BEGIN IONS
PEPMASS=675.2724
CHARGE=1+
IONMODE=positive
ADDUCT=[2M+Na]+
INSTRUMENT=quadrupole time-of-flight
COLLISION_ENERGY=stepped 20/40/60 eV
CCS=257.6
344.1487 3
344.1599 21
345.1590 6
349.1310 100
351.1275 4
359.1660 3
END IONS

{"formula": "C14H22N4O3S"}
